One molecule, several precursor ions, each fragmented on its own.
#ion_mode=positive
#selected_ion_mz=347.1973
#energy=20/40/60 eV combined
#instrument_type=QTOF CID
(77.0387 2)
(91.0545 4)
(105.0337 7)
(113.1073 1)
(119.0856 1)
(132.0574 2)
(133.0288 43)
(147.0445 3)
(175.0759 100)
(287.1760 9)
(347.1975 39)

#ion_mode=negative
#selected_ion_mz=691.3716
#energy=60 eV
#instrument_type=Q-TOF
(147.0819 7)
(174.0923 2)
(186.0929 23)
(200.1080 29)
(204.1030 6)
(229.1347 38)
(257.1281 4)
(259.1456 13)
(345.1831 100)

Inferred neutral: 346.1900 from 347.1973 as [M+H]+; 346.1894 from 691.3716 as [2M-H]-
1. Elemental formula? C19H26N2O4
2. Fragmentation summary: from the [2M-H]- precursor, 345.1831 C19H25N2O4-; 259.1456 C15H19N2O2-; 229.1347 C14H17N2O-; 200.1080 C13H14NO-; 186.0929 C12H12NO-
3. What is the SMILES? CC(CC(=O)O)N1CCN(C(=O)c2cccc3c2OCC3(C)C)CC1
4. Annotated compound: 3-[4-(3,3-dimethyl-2,3-dihydro-1-benzofuran-7-carbonyl)piperazin-1-yl]butanoic acid
